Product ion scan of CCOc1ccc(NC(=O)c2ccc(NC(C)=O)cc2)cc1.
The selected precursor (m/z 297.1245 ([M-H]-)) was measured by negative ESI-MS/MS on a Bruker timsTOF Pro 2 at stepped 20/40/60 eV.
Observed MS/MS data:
78.035 5 C5H4N-
91.042 3 C6H5N-
92.051 5 C6H6N-
106.030 8 C6H4NO-
107.038 20 C6H5NO-
118.030 11 C7H4NO-
133.053 53 C8H7NO-
134.025 46 C7H4NO2-
161.048 9 C9H7NO2-
253.062 8 C14H9N2O3-
268.085 97 C15H12N2O3-
297.125 100 C17H17N2O3-
Collision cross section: 182.0
